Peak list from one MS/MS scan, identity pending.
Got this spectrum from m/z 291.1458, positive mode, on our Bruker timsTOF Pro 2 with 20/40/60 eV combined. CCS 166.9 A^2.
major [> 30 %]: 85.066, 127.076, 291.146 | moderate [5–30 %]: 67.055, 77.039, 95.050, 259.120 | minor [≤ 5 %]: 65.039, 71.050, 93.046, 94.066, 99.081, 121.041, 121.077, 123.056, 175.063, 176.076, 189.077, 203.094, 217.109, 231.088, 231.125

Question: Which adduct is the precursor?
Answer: [M+H]+
Question: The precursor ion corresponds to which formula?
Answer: C14H19N4O3+
Question: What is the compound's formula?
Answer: C14H18N4O3
Question: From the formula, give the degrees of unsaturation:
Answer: 8
Question: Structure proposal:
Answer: CCOc1cnc(-c2noc(C3(CCOC)CC3)n2)cn1
